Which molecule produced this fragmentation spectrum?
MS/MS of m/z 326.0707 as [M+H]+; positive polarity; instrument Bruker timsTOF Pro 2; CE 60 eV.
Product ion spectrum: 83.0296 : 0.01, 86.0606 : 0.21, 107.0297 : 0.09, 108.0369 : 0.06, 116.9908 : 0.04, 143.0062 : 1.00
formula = C14H13ClFN3O3
smiles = O=C(Cc1c(F)cccc1Cl)N1CCOCC1c1ncon1
